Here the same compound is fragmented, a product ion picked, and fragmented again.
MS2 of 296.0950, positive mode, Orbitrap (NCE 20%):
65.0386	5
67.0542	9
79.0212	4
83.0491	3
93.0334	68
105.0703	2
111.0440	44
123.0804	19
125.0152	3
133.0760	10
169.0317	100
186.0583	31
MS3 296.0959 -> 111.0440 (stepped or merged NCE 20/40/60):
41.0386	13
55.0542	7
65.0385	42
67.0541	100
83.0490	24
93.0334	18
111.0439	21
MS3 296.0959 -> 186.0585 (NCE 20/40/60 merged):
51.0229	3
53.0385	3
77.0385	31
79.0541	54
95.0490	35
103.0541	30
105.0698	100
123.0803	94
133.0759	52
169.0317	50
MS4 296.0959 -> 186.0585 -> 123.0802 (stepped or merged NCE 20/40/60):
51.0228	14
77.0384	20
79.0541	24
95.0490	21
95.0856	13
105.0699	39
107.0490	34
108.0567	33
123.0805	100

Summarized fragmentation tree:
C14H18NO4S+ -(C8H11NO2S)-> C6H7O2+
C14H18NO4S+ -(C6H6O2)-> C8H12NO2S+
{"adduct": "[M+H]+", "formula": "C14H17NO4S", "name": "4-(3,4-dimethylbenzenesulfonamido)cyclopent-2-ene-1-carboxylic acid", "smiles": "Cc1ccc(S(=O)(=O)NC2C=CC(C(=O)O)C2)cc1C"}
